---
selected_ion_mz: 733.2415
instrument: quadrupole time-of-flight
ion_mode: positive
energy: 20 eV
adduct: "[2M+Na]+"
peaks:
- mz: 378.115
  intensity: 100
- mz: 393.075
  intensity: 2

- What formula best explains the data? C15H16F3N5O2
